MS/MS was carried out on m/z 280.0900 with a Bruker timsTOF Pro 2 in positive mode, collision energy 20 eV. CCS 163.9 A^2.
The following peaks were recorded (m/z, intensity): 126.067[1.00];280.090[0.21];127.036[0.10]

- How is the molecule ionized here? [M+H]+
- Formula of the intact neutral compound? C13H11F2N3O2
- Give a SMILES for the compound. Cc1cc(NC(=O)Cc2ccc(F)c(F)c2)nc(=O)[nH]1
